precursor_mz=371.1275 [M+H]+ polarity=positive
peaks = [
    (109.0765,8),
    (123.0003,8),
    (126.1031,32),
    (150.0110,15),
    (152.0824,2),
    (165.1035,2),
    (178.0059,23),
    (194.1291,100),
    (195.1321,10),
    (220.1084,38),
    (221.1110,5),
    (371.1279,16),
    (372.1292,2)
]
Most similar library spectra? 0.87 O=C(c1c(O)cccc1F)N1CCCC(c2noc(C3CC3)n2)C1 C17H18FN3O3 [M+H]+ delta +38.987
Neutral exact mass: 370.1197
Neutral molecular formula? C19H19ClN4O2
Formula, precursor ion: C19H20ClN4O2+
What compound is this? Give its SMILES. O=C(c1[nH]c2ccccc2c1Cl)N1CCCC(c2noc(C3CC3)n2)C1
Instrument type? Bruker timsTOF Pro 2
Which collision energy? 20/40/60 eV combined
CCS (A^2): 187.2
